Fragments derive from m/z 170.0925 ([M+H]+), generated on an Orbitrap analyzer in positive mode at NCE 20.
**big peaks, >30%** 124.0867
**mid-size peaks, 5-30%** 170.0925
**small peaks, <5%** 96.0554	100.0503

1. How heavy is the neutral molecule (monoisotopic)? 169.0851
2. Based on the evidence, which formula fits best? C7H11N3O2
3. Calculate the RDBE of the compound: 4
4. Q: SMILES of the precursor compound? CC(C)C(C(=O)O)c1ncn[nH]1
